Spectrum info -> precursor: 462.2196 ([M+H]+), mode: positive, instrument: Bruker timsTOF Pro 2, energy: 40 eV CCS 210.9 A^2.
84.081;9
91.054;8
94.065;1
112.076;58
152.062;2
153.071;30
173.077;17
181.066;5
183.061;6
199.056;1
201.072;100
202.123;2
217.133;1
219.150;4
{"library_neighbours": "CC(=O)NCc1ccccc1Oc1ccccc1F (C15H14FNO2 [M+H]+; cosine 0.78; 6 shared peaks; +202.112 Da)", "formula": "C27H28FN3O3", "diagnostic_ions": "91.054 = benzyl/tropylium, 84.081 = tetrahydropyridinium (piperidine type)", "smiles": "O=C(NCc1ccccc1)C1CCN(C(=O)NCc2ccccc2Oc2ccc(F)cc2)CC1"}
